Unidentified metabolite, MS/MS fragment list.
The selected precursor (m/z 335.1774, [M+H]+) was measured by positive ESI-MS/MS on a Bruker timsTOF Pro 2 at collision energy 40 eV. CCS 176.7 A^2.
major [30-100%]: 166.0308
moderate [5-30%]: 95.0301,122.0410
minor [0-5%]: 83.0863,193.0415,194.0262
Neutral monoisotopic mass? 334.1693
Elemental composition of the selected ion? C18H24FN2O3+
Fragment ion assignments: 166.0308 C8H5FNO2+; 122.0410 C7H5FN+
Propose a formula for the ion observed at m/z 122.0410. C7H5FN+
Precursor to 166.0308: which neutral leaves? C10H19NO
Write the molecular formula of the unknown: C18H23FN2O3
Ring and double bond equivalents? 8
Substructures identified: amide, benzene ring, aryl fluoride
SMILES: C(C)(C)N(C(=O)Cn1c(=O)oc2ccc(F)cc21)C1CCCCC1
Proper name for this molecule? N-cyclohexyl-2-(5-fluoro-2-oxo-2,3-dihydro-1,3-benzoxazol-3-yl)-N-(propan-2-yl)acetamide
